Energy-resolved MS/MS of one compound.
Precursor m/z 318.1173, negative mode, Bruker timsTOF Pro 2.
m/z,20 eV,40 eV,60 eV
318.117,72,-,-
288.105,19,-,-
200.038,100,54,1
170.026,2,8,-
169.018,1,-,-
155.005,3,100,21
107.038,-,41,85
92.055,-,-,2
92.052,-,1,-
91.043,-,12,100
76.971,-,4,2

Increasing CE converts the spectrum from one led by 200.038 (C8H10NO3S-) to one led by 91.043 (C6H5N-).
Q: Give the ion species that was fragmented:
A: [M-H]-
Q: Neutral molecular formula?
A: C17H21NO3S
Q: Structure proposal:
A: Cc1cccc(C)c1CNc1ccc(S(=O)(=O)CCO)cc1
Q: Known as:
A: 2-(4-{[(2,6-dimethylphenyl)methyl]amino}benzenesulfonyl)ethan-1-ol
